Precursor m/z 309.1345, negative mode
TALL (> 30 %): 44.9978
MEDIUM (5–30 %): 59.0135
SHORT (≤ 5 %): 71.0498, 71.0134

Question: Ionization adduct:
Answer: [M+HCOO]-
Question: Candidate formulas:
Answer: C15H20O4 (+0.5 ppm), C13H22F2OS (+1.3 ppm), C12H21FO5 (-3.8 ppm), C8H17F5N4 (-3.9 ppm), C16H16N4 (-4.5 ppm); 8 CHNOPSFCl formulas within 5 ppm
Question: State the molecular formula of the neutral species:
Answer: C15H20O4
Question: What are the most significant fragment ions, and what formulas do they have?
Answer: 59.0135 C2H3O2-; 44.9978 CHO2-
Question: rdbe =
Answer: 6
Question: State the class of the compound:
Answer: Lipids and lipid-like molecules > Prenol lipids > Terpene lactones
Question: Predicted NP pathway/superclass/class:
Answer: Terpenoids / Sesquiterpenoids
Question: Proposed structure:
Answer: O1C(=O)C(=C)C2C(O)C=C(C)CCC(O)C(=C)CC12
Question: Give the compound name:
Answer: tatridin B
Question: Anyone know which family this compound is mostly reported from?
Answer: Asteraceae
Question: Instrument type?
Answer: Orbitrap ID-X
Question: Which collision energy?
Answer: 60% (normalized)
